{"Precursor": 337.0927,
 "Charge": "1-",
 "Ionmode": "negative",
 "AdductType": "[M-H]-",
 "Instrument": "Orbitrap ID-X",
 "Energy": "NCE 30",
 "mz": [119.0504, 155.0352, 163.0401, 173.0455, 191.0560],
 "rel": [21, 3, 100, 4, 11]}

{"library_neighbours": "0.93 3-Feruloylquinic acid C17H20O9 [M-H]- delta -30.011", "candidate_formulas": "C9H19Cl2F3N6 (-0.2 ppm), C16H18O8 (-0.6 ppm), C8H20ClFN4O7 (-1.4 ppm), C10H19FN6O2S2 (+1.4 ppm), C14H18ClF3N2O2 (-2.7 ppm); 44 CHNOPSFCl formulas within 5 ppm", "formula": "C16H18O8", "fragments": "191.0560 C7H11O6-; 173.0455 C7H9O5-; 163.0401 C9H7O3-; 119.0504 C8H7O-", "diagnostic_ions": "191.0560 = quinate; 163.0401 = coumarate", "class": "Alcohols and polyols", "np_class": "Shikimates and Phenylpropanoids / Phenylpropanoids (C6-C3)", "smiles": "O=C(C=Cc1ccc(O)cc1)OC1CC(O)(C(=O)O)CC(O)C1O", "name": "3-p-coumaroylquinic acid"}
